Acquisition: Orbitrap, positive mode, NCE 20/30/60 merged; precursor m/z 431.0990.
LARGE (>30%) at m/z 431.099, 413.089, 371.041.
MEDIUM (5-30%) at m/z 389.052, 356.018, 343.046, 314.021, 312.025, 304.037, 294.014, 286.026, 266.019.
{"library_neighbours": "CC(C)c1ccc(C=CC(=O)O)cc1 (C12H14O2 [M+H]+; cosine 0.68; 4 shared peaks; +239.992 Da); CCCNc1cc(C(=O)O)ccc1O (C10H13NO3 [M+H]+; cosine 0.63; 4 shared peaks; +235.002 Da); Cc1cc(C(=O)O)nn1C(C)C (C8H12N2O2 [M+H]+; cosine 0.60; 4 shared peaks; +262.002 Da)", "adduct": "[M+H]+", "neutral_mass": "430.0923", "formula": "C17H17F3N4O4S", "fragments": "413.089 C17H16F3N4O3S+; 389.052 C14H12F3N4O4S+", "smiles": "s1c(Cc2c(C(F)(F)F)n[nH]c2C)c(C(=O)O)c2c(=O)n(C)c(=O)n(C(C)C)c12"}
